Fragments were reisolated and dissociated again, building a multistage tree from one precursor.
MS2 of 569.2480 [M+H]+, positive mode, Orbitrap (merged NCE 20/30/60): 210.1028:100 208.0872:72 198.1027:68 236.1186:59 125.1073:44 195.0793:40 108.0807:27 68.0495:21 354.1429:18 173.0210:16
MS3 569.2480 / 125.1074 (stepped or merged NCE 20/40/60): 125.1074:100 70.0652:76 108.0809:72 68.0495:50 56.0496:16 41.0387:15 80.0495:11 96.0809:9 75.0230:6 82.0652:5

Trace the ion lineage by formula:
C29H32F3N6O3+, minus C22H19F3N4O3 gives C7H13N2+
From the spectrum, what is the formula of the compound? C29H31F3N6O3. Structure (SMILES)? O=C(NCC(=O)N1CCC(NC2CCC(O)(c3ccc(-c4ncccn4)cn3)CC2)C1)c1cccc(C(F)(F)F)c1.
